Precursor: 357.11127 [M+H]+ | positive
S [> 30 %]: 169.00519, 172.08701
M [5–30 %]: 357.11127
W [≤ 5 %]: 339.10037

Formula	C18H17ClN4O2
Precursor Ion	C18H18ClN4O2+
Groups	amide; methoxy; benzene ring; aryl chloride
Smiles	C(Cc1cnn(-c2ccccc2)n1)NC(=O)c1cc(Cl)cc(OC)c1
Instrument	Orbitrap ID-X
Collision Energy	NCE 20%
